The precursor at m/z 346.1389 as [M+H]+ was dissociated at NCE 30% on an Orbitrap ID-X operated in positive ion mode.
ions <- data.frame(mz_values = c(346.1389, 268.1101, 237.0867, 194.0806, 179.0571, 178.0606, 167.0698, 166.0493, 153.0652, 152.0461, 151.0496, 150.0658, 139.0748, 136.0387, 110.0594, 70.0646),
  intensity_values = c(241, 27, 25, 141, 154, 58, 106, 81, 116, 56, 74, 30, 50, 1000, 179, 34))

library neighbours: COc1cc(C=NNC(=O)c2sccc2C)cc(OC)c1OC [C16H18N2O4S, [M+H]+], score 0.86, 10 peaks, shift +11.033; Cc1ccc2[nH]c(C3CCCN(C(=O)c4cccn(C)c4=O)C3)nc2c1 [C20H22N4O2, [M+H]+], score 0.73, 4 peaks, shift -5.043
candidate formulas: C17H19N3O5 (-2.5 ppm), C16H25FNO2PS (-3.3 ppm), C21H19N3S (+4.8 ppm); 30 CHNOPSFCl formulas within 5 ppm
formula: C17H19N3O5
groups: amide, methoxy, benzene ring, pyridine
smiles: COc1cc(OC)c(OC)cc1C=NNC(=O)c1ccc(=O)n(C)c1
